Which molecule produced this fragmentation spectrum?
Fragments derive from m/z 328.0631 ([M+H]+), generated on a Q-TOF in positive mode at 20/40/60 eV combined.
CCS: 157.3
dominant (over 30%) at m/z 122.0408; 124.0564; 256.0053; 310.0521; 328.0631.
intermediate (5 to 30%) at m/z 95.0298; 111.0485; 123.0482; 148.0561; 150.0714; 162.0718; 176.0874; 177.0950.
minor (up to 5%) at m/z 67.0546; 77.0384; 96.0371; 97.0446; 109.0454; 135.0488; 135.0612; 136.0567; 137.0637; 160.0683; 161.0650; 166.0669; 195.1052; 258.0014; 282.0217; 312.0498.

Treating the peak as [M+H]+ leaves a neutral of 328.0631 - 1.0073 = 327.0558 Da.
Within 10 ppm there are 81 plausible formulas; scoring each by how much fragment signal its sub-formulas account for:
C14H11F2NO6 +1.2 ppm, 97%
C15H15F2NOS2 -1.5 ppm, 99%
C12H13F4NO3S +1.8 ppm, 98%
C8H12F2N5O5P +4.3 ppm, 98%
Both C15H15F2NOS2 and C12H13F4NO3S rationalize the MS/MS pattern to the same extent, and the correct formula is C12H13F4NO3S (+1.8 ppm, RDBE 5).
Breaking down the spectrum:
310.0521 C12H12F4NO2S+, loss of water (H2O)
256.0053 C8H6F4NO2S+, loss of C4H8O
177.0950 C11H12FN+, loss of CH2F3O3S
176.0874 C11H11FN+, loss of CH3F3O3S
162.0718 C10H9FN+, loss of C2H5F3O3S
Likely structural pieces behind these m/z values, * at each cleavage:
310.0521 *C1CCN(c2ccc(F)cc2S(=O)(=O)C(F)(F)F)CC1
177.0950 *c1cc(F)ccc1N1CCC(*)CC1
176.0874 *c1cc(F)ccc1N1CCC(*)CC1
Result: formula C12H13F4NO3S, SMILES O=S(=O)(c1cc(F)ccc1N1CCC(O)CC1)C(F)(F)F
